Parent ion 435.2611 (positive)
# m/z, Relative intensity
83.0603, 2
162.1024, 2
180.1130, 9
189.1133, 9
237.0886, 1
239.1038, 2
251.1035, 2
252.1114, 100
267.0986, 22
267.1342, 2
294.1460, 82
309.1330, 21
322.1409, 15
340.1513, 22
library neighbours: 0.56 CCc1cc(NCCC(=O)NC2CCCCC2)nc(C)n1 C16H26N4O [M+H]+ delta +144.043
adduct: [M+H]+
neutral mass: 434.2543
candidate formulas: C23H30N8O (-1.0 ppm), C18H30F4N8 (+2.0 ppm), C12H35FN10O4S (-2.1 ppm), C19H38ClF3N2O3 (+3.5 ppm); 38 CHNOPSFCl formulas within 5 ppm
formula: C23H30N8O
smiles: CN(C)C(=O)c1cc2cnc(Nc3ccc(N4CCNCC4)cn3)nc2n1C1CCCC1
name: Ribociclib
instrument: Orbitrap ID-X
collision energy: NCE 60
